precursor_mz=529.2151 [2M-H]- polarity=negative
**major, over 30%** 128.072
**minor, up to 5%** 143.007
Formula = C14H16FNO3
Precursor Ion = C28H31F2N2O6-
Rdbe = 7
Smiles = O=C(O)C1CCCCN1C(=O)Cc1ccc(F)cc1
Instrument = Bruker timsTOF Pro 2
Collision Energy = 60 eV
Ccs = 223.6
